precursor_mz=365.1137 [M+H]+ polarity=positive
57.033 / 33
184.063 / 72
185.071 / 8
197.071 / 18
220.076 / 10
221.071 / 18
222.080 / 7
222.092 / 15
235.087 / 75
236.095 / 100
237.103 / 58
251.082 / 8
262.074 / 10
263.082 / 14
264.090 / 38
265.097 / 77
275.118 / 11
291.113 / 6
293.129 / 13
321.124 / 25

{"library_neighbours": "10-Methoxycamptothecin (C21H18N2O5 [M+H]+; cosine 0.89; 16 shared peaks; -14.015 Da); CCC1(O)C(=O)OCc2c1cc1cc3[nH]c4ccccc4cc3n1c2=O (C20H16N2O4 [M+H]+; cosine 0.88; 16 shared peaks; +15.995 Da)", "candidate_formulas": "C14H21ClF4O4 (-0.1 ppm), C20H16N2O5 (+1.4 ppm), C19H21ClO5 (-3.6 ppm), C15H17ClN6O3 (+3.7 ppm); 62 CHNOPSFCl formulas within 5 ppm", "formula": "C20H16N2O5", "precursor_ion": "C20H17N2O5+", "fragments": "265.097 C16H13N2O2+, 236.095 C15H12N2O+, 235.087 C15H11N2O+", "smiles": "CCC1(O)C(=O)OCc2c1cc1n(c2=O)Cc2cc3c(O)cccc3nc2-1", "name": "10-Hydroxycamptothecin", "instrument": "Orbitrap ID-X", "collision_energy": "NCE 60%"}
